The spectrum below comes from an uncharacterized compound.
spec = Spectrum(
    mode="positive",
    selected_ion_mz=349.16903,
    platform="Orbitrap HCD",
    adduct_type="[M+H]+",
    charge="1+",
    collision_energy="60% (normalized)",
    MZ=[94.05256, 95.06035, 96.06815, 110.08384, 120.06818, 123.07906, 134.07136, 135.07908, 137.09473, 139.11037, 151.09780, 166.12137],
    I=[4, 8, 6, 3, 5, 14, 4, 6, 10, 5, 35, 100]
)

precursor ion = C17H25N4O2S+
fragments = 166.12137 C8H14N4+, 151.09780 C7H11N4+, 123.07906 C6H9N3+
formula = C17H24N4O2S
smiles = Cc1cc(C)c(S(=O)(=O)Nc2c(C)nc(N(C)C)nc2C)cc1C
